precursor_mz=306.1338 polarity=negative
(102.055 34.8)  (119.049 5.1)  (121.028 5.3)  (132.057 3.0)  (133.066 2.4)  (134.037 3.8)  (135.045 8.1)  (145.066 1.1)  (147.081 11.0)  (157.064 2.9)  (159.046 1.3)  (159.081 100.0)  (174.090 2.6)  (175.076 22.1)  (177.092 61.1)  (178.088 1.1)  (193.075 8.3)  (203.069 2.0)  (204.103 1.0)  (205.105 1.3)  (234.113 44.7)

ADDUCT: [M-H]-
CANDIDATE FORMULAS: C16H21NO5 (-2.9 ppm), C12H25N3O2S2 (+7.3 ppm), C9H21ClF3N5O (+7.8 ppm); 26 CHNOPSFCl formulas within 10 ppm
FORMULA: C16H21NO5
PRECURSOR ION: C16H20NO5-
SMILES: CN(CCC(=O)O)C(=O)CCc1ccc2c(c1)OCCCO2
INSTRUMENT: Bruker timsTOF Pro 2
COLLISION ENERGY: 40 eV
CCS: 178.9
